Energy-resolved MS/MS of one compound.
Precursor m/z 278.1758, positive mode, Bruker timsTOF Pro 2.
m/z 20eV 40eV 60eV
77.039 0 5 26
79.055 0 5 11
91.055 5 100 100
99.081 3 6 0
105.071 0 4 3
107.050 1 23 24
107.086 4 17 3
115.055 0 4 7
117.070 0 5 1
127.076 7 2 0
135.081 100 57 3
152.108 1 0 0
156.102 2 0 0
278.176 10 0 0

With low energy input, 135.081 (C9H11O+) is the prominent product ion; with high energy input, 91.055 (C7H7+) is.
Q: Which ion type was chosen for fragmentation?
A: [M+H]+
Q: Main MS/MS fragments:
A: 135.081 C9H11O+, 107.086 C8H11+, 107.050 C7H7O+, 91.055 C7H7+, 79.055 C6H7+, 77.039 C6H5+
Q: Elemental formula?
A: C16H23NO3
Q: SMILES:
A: CCOc1ccccc1CNC(=O)C1CCCOC1C
